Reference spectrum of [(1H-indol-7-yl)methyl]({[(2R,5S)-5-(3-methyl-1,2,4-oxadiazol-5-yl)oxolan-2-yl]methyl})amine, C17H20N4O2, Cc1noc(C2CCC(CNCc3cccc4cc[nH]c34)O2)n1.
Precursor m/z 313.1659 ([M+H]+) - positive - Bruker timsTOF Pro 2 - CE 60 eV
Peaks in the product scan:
77.039,0.09 <C6H5+>
103.055,0.16
128.050,0.04 <C9H6N+>
130.066,1.00 <C9H8N+>
